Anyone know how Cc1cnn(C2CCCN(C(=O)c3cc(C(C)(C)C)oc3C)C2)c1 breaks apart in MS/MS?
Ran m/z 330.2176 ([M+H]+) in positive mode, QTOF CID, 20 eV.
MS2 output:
330.2183: 1.00 C19H28N3O2+ | 165.0918: 0.89 C10H13O2+ | 248.1648: 0.13 C15H22NO2+ | 192.1134: 0.09 C10H14N3O+
